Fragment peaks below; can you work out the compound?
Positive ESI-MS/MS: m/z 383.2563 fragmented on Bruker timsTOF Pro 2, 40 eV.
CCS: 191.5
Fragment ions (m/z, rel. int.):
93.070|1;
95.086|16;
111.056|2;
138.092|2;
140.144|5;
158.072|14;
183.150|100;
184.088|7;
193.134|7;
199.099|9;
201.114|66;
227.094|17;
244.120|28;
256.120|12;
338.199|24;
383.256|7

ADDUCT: [M+H]+
FORMULA: C21H30N6O
SMILES: CN(C)CC1(CNC(=O)N2CCn3c(nnc3-c3ccccc3)C2)CCCC1
